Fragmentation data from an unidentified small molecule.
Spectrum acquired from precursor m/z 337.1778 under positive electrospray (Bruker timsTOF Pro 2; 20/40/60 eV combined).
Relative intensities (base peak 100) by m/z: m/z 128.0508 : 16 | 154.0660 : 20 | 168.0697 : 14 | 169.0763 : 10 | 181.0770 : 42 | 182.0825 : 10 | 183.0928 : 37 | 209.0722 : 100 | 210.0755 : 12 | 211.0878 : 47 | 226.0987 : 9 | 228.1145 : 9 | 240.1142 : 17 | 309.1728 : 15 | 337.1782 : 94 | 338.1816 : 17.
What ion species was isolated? [M+H]+. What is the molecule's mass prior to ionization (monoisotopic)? 336.1699. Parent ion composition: C18H21N6O+. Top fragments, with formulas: 128.0508 C9H6N+. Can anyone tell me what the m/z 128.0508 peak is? C9H6N+. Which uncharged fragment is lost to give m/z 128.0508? C9H15N5O. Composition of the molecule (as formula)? C18H20N6O. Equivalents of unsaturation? 12. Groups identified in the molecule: amide, primary amine, benzene ring, pyridine, pyrrolidine. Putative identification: 1-{1-[5-methyl-1-(quinolin-5-yl)-1H-1,2,3-triazole-4-carbonyl]pyrrolidin-3-yl}methanamine. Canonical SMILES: Cc1c(C(=O)N2CCC(CN)C2)nnn1-c1cccc2ncccc12.
